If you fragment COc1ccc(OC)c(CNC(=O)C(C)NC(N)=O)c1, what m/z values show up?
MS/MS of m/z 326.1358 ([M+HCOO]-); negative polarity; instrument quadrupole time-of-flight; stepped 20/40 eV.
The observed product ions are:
strong, over 30%: 237.1235
medium, 5 to 30%: 97.0404	150.0558	221.0919
Collision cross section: 173.6
